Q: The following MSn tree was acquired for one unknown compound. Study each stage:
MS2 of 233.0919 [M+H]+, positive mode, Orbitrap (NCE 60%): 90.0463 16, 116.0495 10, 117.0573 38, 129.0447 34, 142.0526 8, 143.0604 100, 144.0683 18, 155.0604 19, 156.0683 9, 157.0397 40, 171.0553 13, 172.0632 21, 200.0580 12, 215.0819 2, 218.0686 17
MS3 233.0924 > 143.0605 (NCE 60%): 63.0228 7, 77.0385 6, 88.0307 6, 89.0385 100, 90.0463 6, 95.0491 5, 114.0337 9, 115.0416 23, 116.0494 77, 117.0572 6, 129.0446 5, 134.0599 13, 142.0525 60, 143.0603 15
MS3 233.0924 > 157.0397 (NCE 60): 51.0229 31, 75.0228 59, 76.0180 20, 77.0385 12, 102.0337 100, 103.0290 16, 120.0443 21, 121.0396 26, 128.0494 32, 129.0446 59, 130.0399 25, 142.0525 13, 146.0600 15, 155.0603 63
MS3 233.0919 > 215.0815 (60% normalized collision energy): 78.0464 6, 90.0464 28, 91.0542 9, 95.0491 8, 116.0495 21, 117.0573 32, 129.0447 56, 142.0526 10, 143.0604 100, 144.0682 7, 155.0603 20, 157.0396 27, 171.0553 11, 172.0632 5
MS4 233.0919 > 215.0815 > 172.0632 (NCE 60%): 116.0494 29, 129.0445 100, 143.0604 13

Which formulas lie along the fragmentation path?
C12H13N2O3+ -(C3H6O3)-> C9H7N2+
C12H13N2O3+ -(C3H8O2)-> C9H5N2O+
C12H13N2O3+ -(H2O)-> C12H11N2O2+ -(C2H3O)-> C10H8N2O+
1. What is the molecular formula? C12H12N2O3
2. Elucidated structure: COc1ccc(C)cc1-n1ccc(C(=O)O)n1
